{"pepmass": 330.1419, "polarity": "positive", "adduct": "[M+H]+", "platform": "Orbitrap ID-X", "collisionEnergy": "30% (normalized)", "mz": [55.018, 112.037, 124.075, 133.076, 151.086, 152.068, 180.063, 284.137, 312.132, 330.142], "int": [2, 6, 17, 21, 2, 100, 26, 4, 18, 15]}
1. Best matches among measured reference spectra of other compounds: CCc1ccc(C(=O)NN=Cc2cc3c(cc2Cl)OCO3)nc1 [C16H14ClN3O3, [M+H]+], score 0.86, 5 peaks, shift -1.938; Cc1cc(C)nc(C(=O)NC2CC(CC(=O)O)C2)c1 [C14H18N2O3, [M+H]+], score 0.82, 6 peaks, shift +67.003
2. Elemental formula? C15H18F3N3O2
3. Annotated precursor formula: C15H19F3N3O2+
4. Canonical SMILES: CCc1ccnc(C(=O)NC2CCCN(CC(F)(F)F)C2=O)c1
